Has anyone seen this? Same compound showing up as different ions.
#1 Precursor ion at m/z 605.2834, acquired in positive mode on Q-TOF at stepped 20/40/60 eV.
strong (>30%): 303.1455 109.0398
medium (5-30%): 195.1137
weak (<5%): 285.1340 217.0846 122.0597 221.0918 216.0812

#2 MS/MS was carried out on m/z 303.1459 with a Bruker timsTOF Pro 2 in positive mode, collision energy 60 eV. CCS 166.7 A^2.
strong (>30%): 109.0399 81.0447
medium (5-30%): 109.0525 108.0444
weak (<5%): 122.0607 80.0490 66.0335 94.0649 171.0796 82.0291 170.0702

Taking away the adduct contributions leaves 302.1381 from 605.2834 as [2M+H]+, 302.1386 from 303.1459 as [M+H]+.
Formula	C15H18N4O3
Fragments	from the [2M+H]+ precursor, 303.1455 C15H19N4O3+, 285.1340 C15H17N4O2+, 195.1137 C10H15N2O2+, 109.0398 C5H5N2O+
Smiles	Cc1nc(C(=O)Nc2ccc(OCC(=O)N(C)C)cc2)c[nH]1
